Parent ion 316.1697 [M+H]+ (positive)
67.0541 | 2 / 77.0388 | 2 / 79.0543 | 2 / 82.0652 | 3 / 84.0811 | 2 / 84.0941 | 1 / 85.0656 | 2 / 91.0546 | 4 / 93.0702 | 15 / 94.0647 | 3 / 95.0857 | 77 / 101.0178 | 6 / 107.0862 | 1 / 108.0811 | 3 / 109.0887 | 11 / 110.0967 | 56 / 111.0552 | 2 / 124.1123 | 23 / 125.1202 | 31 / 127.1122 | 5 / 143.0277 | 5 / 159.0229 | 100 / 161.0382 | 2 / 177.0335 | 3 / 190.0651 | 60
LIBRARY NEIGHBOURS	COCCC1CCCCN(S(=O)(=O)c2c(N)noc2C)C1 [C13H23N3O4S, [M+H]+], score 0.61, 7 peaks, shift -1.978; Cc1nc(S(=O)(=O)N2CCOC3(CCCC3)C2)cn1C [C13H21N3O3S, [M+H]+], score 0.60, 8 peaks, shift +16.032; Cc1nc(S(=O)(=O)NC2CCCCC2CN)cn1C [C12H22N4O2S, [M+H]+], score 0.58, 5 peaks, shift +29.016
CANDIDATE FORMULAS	C14H25N3O3S (+2.4 ppm), C17H21F4N (+4.5 ppm), C11H23F2N3O5 (+5.9 ppm), C16H23F2NO3 (-6.9 ppm); 29 CHNOPSFCl formulas within 10 ppm
FORMULA	C14H25N3O3S
FRAGMENTS	125.1202 C8H15N+; 110.0967 C7H12N+; 95.0857 C7H11+
GROUPS	methoxy, sulfonamide, imidazole
SMILES	COC1(C)CC(N(C)S(=O)(=O)c2cn(C)c(C)n2)C1(C)C
INSTRUMENT	Bruker timsTOF Pro 2
COLLISION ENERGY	40 eV
